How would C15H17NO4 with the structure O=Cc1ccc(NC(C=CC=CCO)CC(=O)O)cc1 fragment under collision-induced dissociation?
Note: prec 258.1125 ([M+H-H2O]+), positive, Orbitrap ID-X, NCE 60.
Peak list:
67.0539 -> 100
91.0540 -> 53
95.0492 -> 41
130.0649 -> 47
168.0811 -> 57
